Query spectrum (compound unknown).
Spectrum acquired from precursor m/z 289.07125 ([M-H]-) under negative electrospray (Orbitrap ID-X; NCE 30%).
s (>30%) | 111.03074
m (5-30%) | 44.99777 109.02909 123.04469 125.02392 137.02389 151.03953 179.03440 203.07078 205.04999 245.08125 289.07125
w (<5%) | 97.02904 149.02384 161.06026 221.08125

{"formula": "C15H14O6", "smiles": "Oc1cc(O)c2c(c1)OC(c1ccc(O)c(O)c1)C(O)C2", "name": "(+)-catechin"}
